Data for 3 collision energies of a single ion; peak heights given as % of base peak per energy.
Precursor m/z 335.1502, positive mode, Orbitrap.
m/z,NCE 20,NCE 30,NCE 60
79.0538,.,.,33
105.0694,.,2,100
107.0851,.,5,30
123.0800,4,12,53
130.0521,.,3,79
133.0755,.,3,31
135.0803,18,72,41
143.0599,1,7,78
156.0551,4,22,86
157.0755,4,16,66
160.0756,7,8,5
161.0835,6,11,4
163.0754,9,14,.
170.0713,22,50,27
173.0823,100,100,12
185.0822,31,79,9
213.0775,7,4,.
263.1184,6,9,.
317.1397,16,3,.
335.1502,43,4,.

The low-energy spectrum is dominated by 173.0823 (C9H9N4+), the high-energy spectrum by 105.0694 (C8H9+).
Question: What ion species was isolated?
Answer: [M+H]+
Question: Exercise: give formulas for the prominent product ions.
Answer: 317.1397 C19H17N4O+; 185.0822 C10H9N4+; 173.0823 C9H9N4+; 163.0754 C10H11O2+; 161.0835 C10H11NO+; 157.0755 C10H9N2+; 156.0551 C9H6N3+; 143.0599 C9H7N2+
Question: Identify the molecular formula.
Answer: C19H18N4O2
Question: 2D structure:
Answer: Cc1cc(C)cc(OCC(=O)NN=Cc2cnc3ccccc3n2)c1
